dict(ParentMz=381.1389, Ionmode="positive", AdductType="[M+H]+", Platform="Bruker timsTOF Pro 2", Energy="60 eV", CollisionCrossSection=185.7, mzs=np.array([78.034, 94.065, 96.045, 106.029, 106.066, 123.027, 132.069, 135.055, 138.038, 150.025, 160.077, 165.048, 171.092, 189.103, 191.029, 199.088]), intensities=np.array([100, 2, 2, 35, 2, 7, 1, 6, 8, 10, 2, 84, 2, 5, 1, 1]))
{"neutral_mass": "380.1307", "precursor_ion": "C20H21N4O2S+", "fragments": "189.103 C11H13N2O+; 165.048 C8H9N2S+; 150.025 C7H6N2S+; 135.055 C7H7N2O+; 106.029 C6H4NO+; 78.034 C5H4N+", "formula": "C20H20N4O2S", "rdbe": "13", "groups": "amide; benzene ring; pyridine; piperidine; thiazole", "smiles": "Cc1ccc2nc(NC(=O)C3CCN(C(=O)c4ccccn4)CC3)sc2c1"}
